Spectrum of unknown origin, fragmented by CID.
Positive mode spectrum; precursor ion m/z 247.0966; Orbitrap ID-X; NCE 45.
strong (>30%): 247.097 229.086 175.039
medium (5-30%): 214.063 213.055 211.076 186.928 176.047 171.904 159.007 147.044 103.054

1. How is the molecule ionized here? [M+H]+
2. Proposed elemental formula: C14H14O4
3. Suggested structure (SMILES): CC(C)(O)C1Cc2cc3ccc(=O)oc3cc2O1
4. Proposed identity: Nodakenetin
